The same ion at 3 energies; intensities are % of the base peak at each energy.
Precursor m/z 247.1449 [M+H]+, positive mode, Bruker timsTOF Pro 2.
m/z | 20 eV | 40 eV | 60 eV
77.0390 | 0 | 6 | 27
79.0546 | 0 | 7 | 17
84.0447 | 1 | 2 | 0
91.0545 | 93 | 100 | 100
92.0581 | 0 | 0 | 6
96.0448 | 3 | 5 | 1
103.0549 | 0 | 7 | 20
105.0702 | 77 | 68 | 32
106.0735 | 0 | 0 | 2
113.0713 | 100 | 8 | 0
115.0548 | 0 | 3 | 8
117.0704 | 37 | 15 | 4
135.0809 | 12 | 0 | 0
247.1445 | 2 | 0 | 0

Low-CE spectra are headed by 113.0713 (C5H9N2O+); high-CE spectra are headed by 91.0545 (C7H7+).
Fragments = 135.0809 C9H11O+, 117.0704 C9H9+, 113.0713 C5H9N2O+, 105.0702 C8H9+, 103.0549 C8H7+, 91.0545 C7H7+, 79.0546 C6H7+, 77.0390 C6H5+
Formula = C14H18N2O2
Name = 3-{[(5-methyl-1,2-oxazol-3-yl)methyl]amino}-3-phenylpropan-1-ol
Smiles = Cc1cc(CNC(CCO)c2ccccc2)no1
